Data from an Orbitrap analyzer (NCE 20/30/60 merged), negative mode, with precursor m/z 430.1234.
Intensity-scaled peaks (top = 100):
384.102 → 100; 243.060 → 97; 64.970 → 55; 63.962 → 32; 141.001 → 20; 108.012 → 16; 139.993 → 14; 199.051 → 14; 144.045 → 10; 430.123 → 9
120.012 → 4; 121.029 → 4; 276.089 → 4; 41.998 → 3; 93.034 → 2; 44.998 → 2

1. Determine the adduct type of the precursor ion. [M-H]-
2. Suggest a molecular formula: C21H22FN3O4S
3. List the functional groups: amide, aniline nitrogen, sulfonamide, benzene ring, piperazine, furan, aryl fluoride
4. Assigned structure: C1CN(S(=O)(=O)CCNC(=O)c2cc3ccccc3o2)CCN1c1ccccc1F
